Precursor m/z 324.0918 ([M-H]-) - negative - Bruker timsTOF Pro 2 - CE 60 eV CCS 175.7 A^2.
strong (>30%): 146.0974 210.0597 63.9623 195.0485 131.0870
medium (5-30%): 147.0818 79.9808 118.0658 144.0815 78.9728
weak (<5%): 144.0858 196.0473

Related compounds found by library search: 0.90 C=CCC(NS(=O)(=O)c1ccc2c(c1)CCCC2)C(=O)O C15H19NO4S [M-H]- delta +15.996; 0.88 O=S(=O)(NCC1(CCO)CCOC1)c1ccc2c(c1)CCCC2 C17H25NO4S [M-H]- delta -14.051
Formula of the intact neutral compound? C15H19NO5S
Equivalents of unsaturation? 7
What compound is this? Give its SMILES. O1CCC(NS(=O)(=O)c2ccc3c(c2)CCCC3)(C(=O)O)C1
